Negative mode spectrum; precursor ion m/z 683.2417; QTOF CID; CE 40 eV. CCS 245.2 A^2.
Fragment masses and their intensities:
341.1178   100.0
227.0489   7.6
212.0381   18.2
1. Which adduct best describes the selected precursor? [2M-H]-
2. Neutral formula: C15H22N2O5S
3. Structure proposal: CC(=O)Nc1cc(S(=O)(=O)NC(CC(C)C)C(=O)O)ccc1C
4. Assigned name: 2-(3-acetamido-4-methylbenzenesulfonamido)-4-methylpentanoic acid
